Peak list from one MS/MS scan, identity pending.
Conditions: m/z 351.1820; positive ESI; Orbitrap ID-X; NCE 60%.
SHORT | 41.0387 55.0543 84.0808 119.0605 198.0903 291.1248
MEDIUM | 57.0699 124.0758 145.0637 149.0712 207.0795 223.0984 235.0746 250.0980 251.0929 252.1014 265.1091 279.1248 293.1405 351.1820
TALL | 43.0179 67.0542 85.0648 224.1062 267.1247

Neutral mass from [M+H]+: 351.1820 - 1.0073 = 350.1747 Da.
A 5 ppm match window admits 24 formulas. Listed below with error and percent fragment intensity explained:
C11H24FN8O2P +1.0 ppm, 86%
C20H22N4O2 +1.3 ppm, 100%
C16H27FO7 +1.8 ppm, 78%
C10H20F2N10O2 +2.4 ppm, 84%
C12H26N6O4S +3.1 ppm, 97%
Chosen: C20H22N4O2. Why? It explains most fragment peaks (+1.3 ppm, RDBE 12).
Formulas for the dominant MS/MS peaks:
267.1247 C15H15N4O+, loss of C5H8O
85.0648 C5H9O+, loss of C15H14N4O
67.0542 C5H7+, loss of C15H16N4O2
57.0699 C4H9+, loss of C16H14N4O2; butyl cation
43.0179 C2H3O+, loss of C18H20N4O
Structure: COc1cccc(Nc2nc(NCC3CCCO3)c3ccccc3n2)c1 (C20H22N4O2).
